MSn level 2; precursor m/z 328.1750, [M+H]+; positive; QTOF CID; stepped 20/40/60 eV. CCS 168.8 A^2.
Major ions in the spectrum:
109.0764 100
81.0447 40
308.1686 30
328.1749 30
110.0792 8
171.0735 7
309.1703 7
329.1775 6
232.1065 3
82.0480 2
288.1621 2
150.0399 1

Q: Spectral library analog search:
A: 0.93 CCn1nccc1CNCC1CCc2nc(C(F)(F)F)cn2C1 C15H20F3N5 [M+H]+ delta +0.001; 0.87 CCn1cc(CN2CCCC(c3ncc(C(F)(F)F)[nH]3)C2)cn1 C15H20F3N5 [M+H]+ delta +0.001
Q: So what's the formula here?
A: C15H20F3N5
Q: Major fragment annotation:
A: 308.1686 C15H20F2N5+; 171.0735 C8H9F2N2+; 109.0764 C6H9N2+; 81.0447 C4H5N2+
Q: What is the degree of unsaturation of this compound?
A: 7
Q: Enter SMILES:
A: CCn1cc(CNCC2CCc3nc(C(F)(F)F)cn3C2)cn1
Q: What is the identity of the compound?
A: [(1-ethyl-1H-pyrazol-4-yl)methyl]({[2-(trifluoromethyl)-5H,6H,7H,8H-imidazo[1,2-a]pyridin-6-yl]methyl})amine
